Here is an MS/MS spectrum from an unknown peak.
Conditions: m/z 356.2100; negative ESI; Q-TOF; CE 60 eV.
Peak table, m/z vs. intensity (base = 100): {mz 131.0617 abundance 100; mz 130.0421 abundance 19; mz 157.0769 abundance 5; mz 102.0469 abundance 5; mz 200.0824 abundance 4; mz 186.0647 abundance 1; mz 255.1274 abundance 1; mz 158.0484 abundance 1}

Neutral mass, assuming [M-H]-: 356.2100 + 1.0073 = 357.2173 Da.
Of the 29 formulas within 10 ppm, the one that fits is C19H27N5O2 (+2.2 ppm, RDBE 9).
Interpretation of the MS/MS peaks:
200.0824 C11H10N3O-, loss of C8H16N2O
131.0617 C8H7N2-, loss of C11H19N3O2
130.0421 C7H4N3-, loss of C12H22N2O2
For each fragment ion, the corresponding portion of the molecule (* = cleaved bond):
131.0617 *c1n[nH]c2ccc(C)cc12
This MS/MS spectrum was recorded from CCN(CC)C(=O)CN1CCN(C(=O)c2n[nH]c3ccc(C)cc23)CC1, which has the formula C19H27N5O2.
